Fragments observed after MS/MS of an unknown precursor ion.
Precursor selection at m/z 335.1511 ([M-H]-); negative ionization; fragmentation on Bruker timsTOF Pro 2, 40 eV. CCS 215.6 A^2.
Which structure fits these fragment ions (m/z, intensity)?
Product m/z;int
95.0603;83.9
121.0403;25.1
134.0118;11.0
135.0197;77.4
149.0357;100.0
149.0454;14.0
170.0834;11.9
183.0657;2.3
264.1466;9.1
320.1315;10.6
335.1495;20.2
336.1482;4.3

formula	C19H20N4O2
smiles	Cc1cc(C)n(Cc2ccc(C(=O)Nc3ccc(=O)n(C)c3)cc2)n1
